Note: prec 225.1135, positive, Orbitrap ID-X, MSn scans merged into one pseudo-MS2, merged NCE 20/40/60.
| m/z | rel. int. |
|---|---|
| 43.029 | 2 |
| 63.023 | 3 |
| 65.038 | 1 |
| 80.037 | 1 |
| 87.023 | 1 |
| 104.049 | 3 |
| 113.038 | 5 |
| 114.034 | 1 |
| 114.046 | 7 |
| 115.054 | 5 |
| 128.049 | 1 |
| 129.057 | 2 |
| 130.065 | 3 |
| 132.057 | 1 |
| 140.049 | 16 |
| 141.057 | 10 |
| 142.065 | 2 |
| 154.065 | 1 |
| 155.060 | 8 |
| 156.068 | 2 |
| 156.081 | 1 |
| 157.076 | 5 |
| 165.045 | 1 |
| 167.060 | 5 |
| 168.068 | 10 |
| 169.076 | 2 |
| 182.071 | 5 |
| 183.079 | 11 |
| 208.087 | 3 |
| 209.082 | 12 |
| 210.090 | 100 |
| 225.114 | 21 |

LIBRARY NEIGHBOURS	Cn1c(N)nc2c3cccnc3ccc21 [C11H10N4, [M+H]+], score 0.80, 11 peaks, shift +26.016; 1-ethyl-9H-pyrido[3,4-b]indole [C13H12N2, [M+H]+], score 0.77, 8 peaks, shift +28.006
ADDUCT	[M+H]+
FORMULA	C13H12N4
PRECURSOR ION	C13H13N4+
NAME	PhIP
SMILES	Cn1c(N)nc2ncc(-c3ccccc3)cc21
